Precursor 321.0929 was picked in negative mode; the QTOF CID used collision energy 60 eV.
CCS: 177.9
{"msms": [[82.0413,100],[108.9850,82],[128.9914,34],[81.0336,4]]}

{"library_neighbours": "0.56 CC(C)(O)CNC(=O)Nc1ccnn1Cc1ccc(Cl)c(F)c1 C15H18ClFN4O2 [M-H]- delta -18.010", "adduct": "[M-H-H2O]-", "formula": "C15H18ClFN4O2", "precursor_ion": "C15H15ClFN4O-", "fragments": "128.9914 C6H3ClF-, 108.9850 C6H2Cl-, 82.0413 C3H4N3-", "smiles": "CCCn1nccc1NC(=O)NC(CO)c1ccc(Cl)c(F)c1"}
